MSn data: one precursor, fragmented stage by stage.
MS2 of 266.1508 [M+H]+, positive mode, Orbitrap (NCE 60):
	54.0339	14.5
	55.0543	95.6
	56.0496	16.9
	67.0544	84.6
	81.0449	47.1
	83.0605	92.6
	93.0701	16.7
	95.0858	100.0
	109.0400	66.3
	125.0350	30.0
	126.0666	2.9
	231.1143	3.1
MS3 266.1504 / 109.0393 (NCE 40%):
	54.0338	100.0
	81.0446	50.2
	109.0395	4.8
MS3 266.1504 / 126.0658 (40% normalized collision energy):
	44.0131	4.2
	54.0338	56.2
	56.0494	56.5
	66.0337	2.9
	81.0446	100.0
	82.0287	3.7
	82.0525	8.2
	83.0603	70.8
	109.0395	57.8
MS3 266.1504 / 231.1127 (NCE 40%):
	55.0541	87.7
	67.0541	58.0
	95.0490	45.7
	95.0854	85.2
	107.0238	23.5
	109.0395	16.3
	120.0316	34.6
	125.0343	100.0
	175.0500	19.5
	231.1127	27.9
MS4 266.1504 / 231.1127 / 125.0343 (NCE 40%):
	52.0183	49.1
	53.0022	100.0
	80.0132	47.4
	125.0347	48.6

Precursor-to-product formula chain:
C13H20N3O3+, minus C8H15NO2 gives C5H5N2O+
C13H20N3O3+, minus C8H12O2 gives C5H8N3O+
C13H20N3O3+, minus H5NO gives C13H15N2O2+
What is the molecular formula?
C13H19N3O3
Write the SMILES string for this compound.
CCC1CC(C(=O)Nc2c[nH]c(C(N)=O)c2)CCO1
